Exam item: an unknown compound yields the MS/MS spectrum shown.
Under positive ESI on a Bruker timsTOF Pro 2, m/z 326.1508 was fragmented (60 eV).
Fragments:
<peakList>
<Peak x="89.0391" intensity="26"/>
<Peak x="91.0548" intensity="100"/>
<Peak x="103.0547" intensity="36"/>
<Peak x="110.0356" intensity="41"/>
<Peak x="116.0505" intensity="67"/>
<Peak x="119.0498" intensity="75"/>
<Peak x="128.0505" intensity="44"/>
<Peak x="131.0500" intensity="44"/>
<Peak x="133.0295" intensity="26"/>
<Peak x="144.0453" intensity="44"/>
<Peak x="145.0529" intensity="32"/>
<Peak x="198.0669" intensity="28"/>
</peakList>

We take [M+H]+, so the intact neutral weighs 326.1508 - 1.0073 = 325.1435 Da.
The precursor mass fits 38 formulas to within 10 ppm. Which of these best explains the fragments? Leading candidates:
C11H19N9OS +0.6 ppm, 95%
C15H20FN3O4 -0.8 ppm, 95%
C18H19N3O3 +2.7 ppm, 100%
C13H20ClN7O +5.3 ppm, 95%
Fragment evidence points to C18H19N3O3; deviation +2.7 ppm, 11 rings plus double bonds.
Product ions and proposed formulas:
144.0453 C9H6NO+, loss of C9H14N2O2
131.0500 C9H7O+, loss of C9H13N3O2
119.0498 C8H7O+, loss of C10H13N3O2
116.0505 C8H6N+, loss of C10H14N2O3
91.0548 C7H7+, loss of C11H13N3O3; benzyl/tropylium
This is N-(1-cyclopentyl-1H-pyrazol-5-yl)-1-oxo-3,4-dihydro-1H-2-benzopyran-3-carboxamide (C18H19N3O3): O=C1OC(C(=O)Nc2ccnn2C2CCCC2)Cc2ccccc21
